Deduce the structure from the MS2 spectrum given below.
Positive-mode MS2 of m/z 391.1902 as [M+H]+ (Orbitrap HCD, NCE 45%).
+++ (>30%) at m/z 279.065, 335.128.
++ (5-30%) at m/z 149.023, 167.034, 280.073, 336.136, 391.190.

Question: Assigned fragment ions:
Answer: 336.136 C21H20O4+, 335.128 C21H19O4+, 279.065 C17H11O4+
Question: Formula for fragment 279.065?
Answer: C17H11O4+
Question: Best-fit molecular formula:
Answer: C25H26O4
Question: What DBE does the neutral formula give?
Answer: 13
Question: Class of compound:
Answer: Flavonoids
Question: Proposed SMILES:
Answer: CC(C)=CCc1cc(-c2cc(=O)c3cc(CC=C(C)C)c(O)cc3o2)ccc1O
Question: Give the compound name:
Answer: Licoflavone B
